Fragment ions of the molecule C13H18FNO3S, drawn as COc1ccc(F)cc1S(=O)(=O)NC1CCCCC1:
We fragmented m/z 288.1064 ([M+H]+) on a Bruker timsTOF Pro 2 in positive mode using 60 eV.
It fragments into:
74.015 (5)
75.024 (30)
77.039 (16)
77.043 (3)
81.014 (4)
82.022 (5)
83.086 (2)
95.030 (100)
97.045 (5)
110.017 (16)
113.040 (3)
123.036 (4)
